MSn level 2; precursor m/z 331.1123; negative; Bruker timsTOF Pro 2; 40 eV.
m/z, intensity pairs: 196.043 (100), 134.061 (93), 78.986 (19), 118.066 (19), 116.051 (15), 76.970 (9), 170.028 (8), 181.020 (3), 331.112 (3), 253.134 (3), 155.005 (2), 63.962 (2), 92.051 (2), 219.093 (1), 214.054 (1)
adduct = [M-H]-
precursor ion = C17H19N2O3S-
formula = C17H20N2O3S
smiles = Cc1cccc(C(=O)NC(C)c2ccccc2NS(C)(=O)=O)c1
